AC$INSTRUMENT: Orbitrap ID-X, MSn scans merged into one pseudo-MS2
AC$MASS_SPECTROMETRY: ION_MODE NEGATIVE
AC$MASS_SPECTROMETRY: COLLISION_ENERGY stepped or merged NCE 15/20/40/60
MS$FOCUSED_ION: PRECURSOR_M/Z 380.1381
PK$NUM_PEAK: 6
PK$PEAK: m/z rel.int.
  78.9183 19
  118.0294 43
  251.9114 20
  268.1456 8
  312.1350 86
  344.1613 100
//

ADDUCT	[M+Cl]-
FORMULA	C18H23N3O4
SMILES	CCC(CC)n1nccc1C(=O)NC(C(=O)OC)c1cccc(O)c1
